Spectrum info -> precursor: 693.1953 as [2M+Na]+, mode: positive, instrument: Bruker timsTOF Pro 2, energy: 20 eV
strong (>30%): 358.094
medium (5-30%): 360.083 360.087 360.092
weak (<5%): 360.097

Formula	C16H18ClN3O3
